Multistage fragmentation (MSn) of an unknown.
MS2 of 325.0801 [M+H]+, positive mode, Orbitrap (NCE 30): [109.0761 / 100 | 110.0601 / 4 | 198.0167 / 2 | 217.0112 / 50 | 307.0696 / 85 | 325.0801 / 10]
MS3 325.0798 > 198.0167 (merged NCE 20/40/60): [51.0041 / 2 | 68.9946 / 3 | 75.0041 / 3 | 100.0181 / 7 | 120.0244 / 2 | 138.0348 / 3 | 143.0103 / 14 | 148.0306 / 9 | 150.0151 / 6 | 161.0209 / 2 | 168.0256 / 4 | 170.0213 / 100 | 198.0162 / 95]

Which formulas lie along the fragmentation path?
C15H12F3N2O3+ -(C6H9NO2)-> C9H3F3NO+
FORMULA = C15H11F3N2O3
SMILES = c1cc(C(F)(F)F)cc(C(=O)O)c1C(=O)Nc1cccc(C)n1
